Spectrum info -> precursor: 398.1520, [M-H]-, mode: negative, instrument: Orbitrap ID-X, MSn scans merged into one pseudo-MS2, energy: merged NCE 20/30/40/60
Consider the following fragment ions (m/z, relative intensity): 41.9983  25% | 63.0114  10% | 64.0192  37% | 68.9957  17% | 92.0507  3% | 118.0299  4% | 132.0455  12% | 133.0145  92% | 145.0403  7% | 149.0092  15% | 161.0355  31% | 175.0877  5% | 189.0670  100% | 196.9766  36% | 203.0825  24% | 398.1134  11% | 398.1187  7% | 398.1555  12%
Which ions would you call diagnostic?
41.9983 = cyanate
Formula:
C21H22FN3O4
Structural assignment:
CCn1c(=O)c2ccccc2n(CC(=O)NC(C)c2cc(F)ccc2OC)c1=O
